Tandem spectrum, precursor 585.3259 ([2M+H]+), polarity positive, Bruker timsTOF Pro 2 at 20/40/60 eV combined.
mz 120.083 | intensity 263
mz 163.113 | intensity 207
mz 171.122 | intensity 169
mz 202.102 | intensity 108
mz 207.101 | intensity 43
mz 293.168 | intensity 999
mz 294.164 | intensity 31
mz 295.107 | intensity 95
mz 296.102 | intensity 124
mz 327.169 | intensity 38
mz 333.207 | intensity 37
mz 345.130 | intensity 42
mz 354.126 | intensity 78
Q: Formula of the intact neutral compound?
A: C16H21FN2O2
Q: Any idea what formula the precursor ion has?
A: C32H43F2N4O4+
Q: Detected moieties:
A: alcohol, urea, benzene ring, pyrrolidine
Q: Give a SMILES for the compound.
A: O=C(NC1CC(c2ccccc2)C1)N1CCC(F)(CO)C1
